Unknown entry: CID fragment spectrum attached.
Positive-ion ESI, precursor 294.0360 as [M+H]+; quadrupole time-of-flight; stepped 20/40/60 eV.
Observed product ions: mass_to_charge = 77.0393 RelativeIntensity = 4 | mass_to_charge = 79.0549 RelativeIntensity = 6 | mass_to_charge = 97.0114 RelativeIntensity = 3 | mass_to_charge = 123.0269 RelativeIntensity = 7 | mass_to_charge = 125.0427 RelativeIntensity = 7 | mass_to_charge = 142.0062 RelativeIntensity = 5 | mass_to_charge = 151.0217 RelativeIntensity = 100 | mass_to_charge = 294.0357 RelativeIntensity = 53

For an [M+H]+ ion, the uncharged species has mass 294.0360 - 1.0073 = 293.0287 Da.
Taking C14H12ClNO2S from the 62 candidates at 10 ppm (+3.4 ppm error, RDBE 9).
Product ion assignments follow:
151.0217 C8H7OS+, loss of C6H6ClNO
142.0062 C6H5ClNO+, loss of C8H8OS
125.0427 C7H9S+, loss of C7H4ClNO2
123.0269 C7H7S+, loss of C7H6ClNO2
77.0393 C6H5+, loss of C8H8ClNO2S; phenyl
Answer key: N-(3-chloro-4-hydroxyphenyl)-4H,5H,6H-cyclopenta[b]thiophene-2-carboxamide (C14H12ClNO2S); SMILES O=C(Nc1ccc(O)c(Cl)c1)c1cc2c(s1)CCC2
